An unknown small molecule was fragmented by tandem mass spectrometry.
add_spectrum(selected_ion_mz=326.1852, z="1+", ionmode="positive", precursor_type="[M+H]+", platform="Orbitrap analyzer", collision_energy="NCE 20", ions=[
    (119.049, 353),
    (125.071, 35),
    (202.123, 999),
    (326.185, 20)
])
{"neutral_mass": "325.1790", "formula": "C19H23N3O2", "rdbe": "10", "smiles": "Cc1cc(C)nc(OC2CCCN(C(=O)c3ccccc3C)C2)n1"}
